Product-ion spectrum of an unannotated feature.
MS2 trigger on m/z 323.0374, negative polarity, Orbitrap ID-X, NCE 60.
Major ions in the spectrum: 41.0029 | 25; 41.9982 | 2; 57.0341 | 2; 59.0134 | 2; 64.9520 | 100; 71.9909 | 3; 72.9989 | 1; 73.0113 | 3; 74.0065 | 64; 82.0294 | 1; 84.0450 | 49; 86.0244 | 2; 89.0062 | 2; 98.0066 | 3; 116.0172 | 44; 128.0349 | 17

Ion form [M-H]-; neutral M computed as 323.0374 + 1.0073 = 324.0447.
55 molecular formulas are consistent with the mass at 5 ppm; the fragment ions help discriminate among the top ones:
C12H13N4O3PS +0.2 ppm, 69%
C10H16N2O6S2 -0.9 ppm, 100%
C6H12F4N6OS2 -1.0 ppm, 99%
Only C10H16N2O6S2 explains m/z 86.0244, assigning it to C3H4NO2-; C6H12F4N6OS2 does not.
Fragment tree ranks C10H16N2O6S2 first (-0.9 ppm, RDBE 4).
Interpretation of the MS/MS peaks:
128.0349 C5H6NO3-, loss of C5H9NO3S2
116.0172 C4H6NOS-, loss of C6H9NO5S
84.0450 C4H6NO-, loss of C6H9NO5S2
74.0065 C2H4NS-, loss of C8H11NO6S
71.9909 C2H2NS-, loss of C8H13NO6S
64.9520 HS2-, loss of C10H14N2O6
41.0029 C2HO-, loss of C8H14N2O5S2
What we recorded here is N,N'-Diacetyl-L-cystine, with formula C10H16N2O6S2 and SMILES CC(=O)NC(CSSCC(NC(C)=O)C(=O)O)C(=O)O.
Ontology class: Organic acids and derivatives > Carboxylic acids and derivatives > Amino acids, peptides, and analogues
